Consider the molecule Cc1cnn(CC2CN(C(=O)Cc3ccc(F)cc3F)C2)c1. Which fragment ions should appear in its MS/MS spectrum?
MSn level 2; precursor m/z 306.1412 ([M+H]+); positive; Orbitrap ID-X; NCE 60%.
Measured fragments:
S above 30% of base peak: 127.035 [C7H5F2+] / 95.060 [C5H7N2+]
M 5-30%: 135.092 [C8H11N2+] / 70.065 [C4H8N+] / 153.102 / 83.060 [C4H7N2+] / 123.091 [C7H11N2+] / 224.089 [C12H12F2NO+] / 121.076 [C7H9N2+]
W below 5%: 94.065 [C6H8N+] / 68.049 [C4H6N+] / 108.080 [C7H10N+] / 41.038 [C3H5+] / 71.049 / 65.038
